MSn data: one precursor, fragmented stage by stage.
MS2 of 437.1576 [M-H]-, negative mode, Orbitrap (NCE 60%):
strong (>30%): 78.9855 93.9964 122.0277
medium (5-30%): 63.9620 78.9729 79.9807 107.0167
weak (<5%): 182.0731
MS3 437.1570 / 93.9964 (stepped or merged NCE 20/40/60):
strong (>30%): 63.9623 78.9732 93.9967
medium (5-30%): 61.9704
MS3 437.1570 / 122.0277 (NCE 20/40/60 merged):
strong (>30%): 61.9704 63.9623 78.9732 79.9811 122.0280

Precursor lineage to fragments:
C21H29N2O4S2-, minus C20H25NO2S gives CH4NO2S-
C21H29N2O4S2-, minus C18H21NO2S gives C3H8NO2S-
Formula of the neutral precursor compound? C21H30N2O4S2
Give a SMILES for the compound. CC(CNS(=O)(=O)C(C)C)c1ccc(-c2ccc(CCNS(C)(=O)=O)cc2)cc1
Exam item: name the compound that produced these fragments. Mibampator
